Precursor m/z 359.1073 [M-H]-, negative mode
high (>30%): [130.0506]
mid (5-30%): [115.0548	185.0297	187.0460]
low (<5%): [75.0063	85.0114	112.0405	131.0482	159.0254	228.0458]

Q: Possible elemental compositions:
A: C18H20N2O4S (+0.6 ppm), C11H17FN8O3S (+4.8 ppm), C10H16F4N6O4 (-6.5 ppm); 105 CHNOPSFCl formulas within 10 ppm
Q: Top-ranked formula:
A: C18H20N2O4S
Q: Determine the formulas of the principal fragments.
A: 187.0460 C11H9NS-; 130.0506 C5H8NO3-
Q: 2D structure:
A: C1C(C(=O)O)OCCN1C(=O)Cc1sc(C)nc1-c1ccc(C)cc1
Q: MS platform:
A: Bruker timsTOF Pro 2
Q: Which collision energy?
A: 60 eV
Q: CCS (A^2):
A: 249.2
